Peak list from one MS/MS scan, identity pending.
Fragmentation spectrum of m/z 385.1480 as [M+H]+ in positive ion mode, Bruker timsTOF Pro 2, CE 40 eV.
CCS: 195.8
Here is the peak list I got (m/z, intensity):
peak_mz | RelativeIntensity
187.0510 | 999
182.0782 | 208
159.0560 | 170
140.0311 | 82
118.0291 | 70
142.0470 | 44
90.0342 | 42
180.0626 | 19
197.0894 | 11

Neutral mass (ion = [M+H]+): 385.1480 - 1.0073 = 384.1407 Da.
Candidates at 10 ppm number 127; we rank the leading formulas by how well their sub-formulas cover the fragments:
C15H16N10O3 +0.1 ppm, 100%
C17H19F3N4O3 -0.5 ppm, 100%
C20H18F2N4O2 +2.5 ppm, 100%
Candidates C20H18F2N4O2 and C15H16N10O3 explain the spectrum equally; C20H18F2N4O2 is correct (+2.5 ppm, RDBE 13).
Top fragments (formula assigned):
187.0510 C10H7N2O2+, loss of C10H12F2N2
182.0782 C10H10F2N+, loss of C10H9N3O2
142.0470 C7H6F2N+, loss of C13H13N3O2
140.0311 C7H4F2N+, loss of C13H15N3O2
118.0291 C7H4NO+, loss of C13H15F2N3O
90.0342 C6H4N+, loss of C14H15F2N3O2
Bond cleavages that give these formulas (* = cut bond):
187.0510 *C(=O)c1cccc(-c2nnc(C)o2)c1
182.0782 *C1CCN(c2c(F)cccc2F)C1
118.0291 *NC(=O)c1cccc(*)c1
Taken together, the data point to c1(-c2nnc(C)o2)cccc(C(=O)NC2CCN(c3c(F)cccc3F)C2)c1 (C20H18F2N4O2).
